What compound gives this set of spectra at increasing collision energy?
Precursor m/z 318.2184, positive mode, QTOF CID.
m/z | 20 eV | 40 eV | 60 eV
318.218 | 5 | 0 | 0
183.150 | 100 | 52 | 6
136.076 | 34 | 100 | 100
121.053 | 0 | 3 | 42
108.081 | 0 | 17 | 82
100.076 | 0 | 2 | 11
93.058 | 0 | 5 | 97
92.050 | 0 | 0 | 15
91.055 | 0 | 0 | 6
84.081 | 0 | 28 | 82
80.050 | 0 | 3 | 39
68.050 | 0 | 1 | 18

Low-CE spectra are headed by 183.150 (C10H19N2O+); high-CE spectra are headed by 136.076 (C8H10NO+).
{"adduct": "[M+H]+", "formula": "C18H27N3O2", "name": "1'-[2-(propan-2-yl)-1H-pyrrole-3-carbonyl]-[1,3'-bipiperidin]-2-one", "smiles": "CC(C)c1[nH]ccc1C(=O)N1CCCC(N2CCCCC2=O)C1"}
